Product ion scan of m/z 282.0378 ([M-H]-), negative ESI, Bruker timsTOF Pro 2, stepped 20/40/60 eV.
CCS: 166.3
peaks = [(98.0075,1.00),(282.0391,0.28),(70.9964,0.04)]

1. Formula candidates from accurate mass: C11H13N3O2S2 (+0.6 ppm), C9H14ClNO7 (-2.8 ppm), C7H13ClF3NO5 (+5.8 ppm), C9H4F3N7O (+7.5 ppm), C10H12ClF2NO4 (+9.8 ppm); 44 CHNOPSFCl formulas within 10 ppm
2. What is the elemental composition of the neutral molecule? C11H13N3O2S2
3. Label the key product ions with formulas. 98.0075 C4H4NS-
4. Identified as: 6-methanesulfonyl-N-[(4-methyl-1,3-thiazol-2-yl)methyl]pyridin-3-amine
5. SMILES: Cc1csc(CNc2ccc(S(C)(=O)=O)nc2)n1
